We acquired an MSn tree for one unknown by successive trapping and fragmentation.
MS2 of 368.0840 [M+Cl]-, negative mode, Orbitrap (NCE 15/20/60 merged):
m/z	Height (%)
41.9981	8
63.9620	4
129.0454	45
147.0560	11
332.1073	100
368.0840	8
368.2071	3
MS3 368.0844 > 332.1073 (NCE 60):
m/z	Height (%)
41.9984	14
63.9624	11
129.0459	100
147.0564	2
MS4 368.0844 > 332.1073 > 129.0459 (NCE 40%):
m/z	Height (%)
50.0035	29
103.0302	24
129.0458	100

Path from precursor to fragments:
C16H19ClN3O3S- -(ClH)-> C16H18N3O3S- -(C8H13NO3S)-> C8H5N2-
1. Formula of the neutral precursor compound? C16H19N3O3S
2. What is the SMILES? CC1(C)CC(NC(=O)c2ccnc3ccncc23)CCS1(=O)=O
